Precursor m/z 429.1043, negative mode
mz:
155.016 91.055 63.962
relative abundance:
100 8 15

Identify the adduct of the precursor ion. [M+Cl]-
Neutral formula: C22H22N2O3S
Assigned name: 4-methyl-N'-{3-[(4-methylbenzyl)oxy]benzylidene}benzenesulfonohydrazide
Connectivity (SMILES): Cc1ccc(COc2cccc(C=NNS(=O)(=O)c3ccc(C)cc3)c2)cc1
Which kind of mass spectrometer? Orbitrap ID-X
CE: merged NCE 15/20/60
